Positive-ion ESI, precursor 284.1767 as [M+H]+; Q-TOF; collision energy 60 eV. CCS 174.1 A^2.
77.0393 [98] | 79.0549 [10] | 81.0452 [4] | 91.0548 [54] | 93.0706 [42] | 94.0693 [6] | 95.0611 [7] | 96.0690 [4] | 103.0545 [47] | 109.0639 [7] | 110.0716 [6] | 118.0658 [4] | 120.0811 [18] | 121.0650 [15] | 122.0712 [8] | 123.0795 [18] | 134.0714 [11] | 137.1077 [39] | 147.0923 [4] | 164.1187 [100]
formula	C17H21N3O
precursor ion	C17H22N3O+
fragments	164.1187 C9H14N3+; 103.0545 C8H7+; 93.0706 C7H9+; 91.0548 C7H7+; 77.0393 C6H5+
diagnostic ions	91.0548 = benzyl/tropylium; 77.0393 = phenyl
rdbe	9
groups	phenol; benzene ring; pyrimidine
smiles	CC(Nc1ncnc2c1CCCCC2)c1cccc(O)c1
